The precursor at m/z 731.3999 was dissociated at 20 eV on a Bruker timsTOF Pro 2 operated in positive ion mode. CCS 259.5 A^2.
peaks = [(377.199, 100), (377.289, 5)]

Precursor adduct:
[2M+Na]+
Candidate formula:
C20H26N4O2
